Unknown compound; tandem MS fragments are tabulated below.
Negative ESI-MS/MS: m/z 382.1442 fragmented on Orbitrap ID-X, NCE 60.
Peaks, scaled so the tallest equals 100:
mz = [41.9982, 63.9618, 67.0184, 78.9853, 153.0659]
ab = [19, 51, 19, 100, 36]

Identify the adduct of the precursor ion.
[M-H]-
What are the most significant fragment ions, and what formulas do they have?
78.9853 CH3O2S-, 67.0184 C4H3O-, 63.9618 O2S-, 41.9982 CNO-
What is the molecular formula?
C17H25N3O5S
Functional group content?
amide, sulfone, tertiary amine, piperidine, furan
Structural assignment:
O=C(NCCN1CCS(=O)(=O)CC1)C1CCCCN1C(=O)c1ccco1
